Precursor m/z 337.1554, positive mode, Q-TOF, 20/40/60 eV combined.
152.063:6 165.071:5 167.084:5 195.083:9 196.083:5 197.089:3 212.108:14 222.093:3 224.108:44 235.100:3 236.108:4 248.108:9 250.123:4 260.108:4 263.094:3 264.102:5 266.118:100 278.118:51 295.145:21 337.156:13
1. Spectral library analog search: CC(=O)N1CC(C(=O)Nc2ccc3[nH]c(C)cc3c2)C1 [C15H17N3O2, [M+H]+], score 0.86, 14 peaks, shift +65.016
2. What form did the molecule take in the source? [M+H]+
3. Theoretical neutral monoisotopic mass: 336.1474
4. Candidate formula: C20H20N2O3
5. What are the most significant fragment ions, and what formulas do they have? 295.145 C18H19N2O2+, 278.118 C18H16NO2+, 266.118 C17H16NO2+, 224.108 C15H14NO+, 212.108 C14H14NO+
6. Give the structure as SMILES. CC(=O)N1CC(C(=O)Nc2cccc(-c3ccc4c(c3)CCO4)c2)C1
